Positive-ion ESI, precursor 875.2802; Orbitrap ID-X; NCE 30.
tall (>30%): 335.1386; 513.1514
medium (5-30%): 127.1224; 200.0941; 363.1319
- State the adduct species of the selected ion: [M+H]+
- what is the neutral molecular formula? C47H44ClFN6O6S
- Fragmentation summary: 127.1224 C7H15N2+
- So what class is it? Phenylpropanoids and polyketides / Phenylpropanoic acids
- Structure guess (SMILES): CN1CCN(CCOc2ccc(-c3c(-c4ccc(F)cc4)sc4ncnc(OC(Cc5ccccc5OCc5ccnc(-c6ccccc6OC)n5)C(=O)O)c34)c(C)c2Cl)CC1
